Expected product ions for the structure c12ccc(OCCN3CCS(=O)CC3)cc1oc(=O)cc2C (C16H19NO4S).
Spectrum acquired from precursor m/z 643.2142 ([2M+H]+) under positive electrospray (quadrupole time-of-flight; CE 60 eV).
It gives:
(146.064,100) (C6H12NOS+), (232.097,55) (C13H14NO3+), (246.113,52) (C14H16NO3+), (322.110,51) (C16H20NO4S+), (116.053,22) (C5H10NS+), (70.065,10) (C4H8N+), (77.006,6) (C2H5OS+), (177.056,5) (C10H9O3+)
Collision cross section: 230.9
